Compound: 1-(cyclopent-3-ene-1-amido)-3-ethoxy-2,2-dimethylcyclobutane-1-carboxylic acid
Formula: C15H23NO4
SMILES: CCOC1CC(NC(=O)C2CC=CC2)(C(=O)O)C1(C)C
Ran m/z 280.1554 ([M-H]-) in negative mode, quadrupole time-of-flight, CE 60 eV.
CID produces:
# ProductMz | Relative intensity | assignment
86.0238 | 100 | C3H4NO2-
91.0189 | 78 | C6H3O-
92.0498 | 58 | C6H6N-
108.0219 | 74 | C6H4O2-
116.0511 | 41 | C8H6N-
136.0781 | 65 | C8H10NO-
